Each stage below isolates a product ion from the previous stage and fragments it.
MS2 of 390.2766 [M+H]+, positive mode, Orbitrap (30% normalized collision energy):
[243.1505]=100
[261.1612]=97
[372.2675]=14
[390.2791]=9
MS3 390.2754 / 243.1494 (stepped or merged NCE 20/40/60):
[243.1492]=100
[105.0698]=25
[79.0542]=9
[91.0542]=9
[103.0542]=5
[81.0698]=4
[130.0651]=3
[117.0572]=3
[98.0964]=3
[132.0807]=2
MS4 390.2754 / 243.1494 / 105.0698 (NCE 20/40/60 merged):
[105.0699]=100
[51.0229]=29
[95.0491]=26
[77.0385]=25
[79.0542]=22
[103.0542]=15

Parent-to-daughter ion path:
C22H36N3O3+, minus C7H17NO2 gives C15H19N2O+, minus C7H10N2O gives C8H9+
What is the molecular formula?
C22H35N3O3
Can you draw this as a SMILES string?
CC1CC(CNC(=O)NCC2CCN(CC(O)c3ccccc3)CC2)CCO1
